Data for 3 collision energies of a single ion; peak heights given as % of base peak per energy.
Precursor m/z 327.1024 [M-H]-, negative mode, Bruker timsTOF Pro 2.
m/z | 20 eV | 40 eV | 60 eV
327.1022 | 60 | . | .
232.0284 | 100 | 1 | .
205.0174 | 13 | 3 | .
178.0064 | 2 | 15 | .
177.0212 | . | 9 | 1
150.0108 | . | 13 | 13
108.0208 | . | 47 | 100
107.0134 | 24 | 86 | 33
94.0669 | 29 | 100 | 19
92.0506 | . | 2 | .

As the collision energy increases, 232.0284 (C11H7ClN3O-) gives way to 108.0208 (C4H2N3O-) as the dominant ion.
What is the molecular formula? C17H17ClN4O
Annotated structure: CC1CC(C#N)(C(=O)Nc2cnn(Cc3ccc(Cl)cc3)c2)C1
